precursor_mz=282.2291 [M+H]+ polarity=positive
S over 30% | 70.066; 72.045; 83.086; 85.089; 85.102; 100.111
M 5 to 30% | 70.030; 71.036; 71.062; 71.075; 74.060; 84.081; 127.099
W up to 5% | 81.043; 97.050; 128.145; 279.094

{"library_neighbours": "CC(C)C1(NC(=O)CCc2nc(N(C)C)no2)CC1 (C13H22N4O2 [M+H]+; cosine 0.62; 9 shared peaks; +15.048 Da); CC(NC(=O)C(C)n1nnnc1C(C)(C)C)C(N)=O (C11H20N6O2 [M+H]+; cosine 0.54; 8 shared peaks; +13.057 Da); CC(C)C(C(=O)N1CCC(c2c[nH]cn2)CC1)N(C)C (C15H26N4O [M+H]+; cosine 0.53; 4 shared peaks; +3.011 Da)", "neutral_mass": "281.2216", "formula": "C14H27N5O", "groups": "amide", "smiles": "CC(C(=O)NC(C)C(C)(C)C)n1nnnc1C(C)(C)C", "instrument": "Bruker timsTOF Pro 2", "collision_energy": "60 eV", "ccs": "172.4"}
